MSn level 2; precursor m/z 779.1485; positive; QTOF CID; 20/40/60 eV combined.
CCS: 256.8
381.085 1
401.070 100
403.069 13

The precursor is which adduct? [2M+Na]+. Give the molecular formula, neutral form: C18H19ClN2O3S.
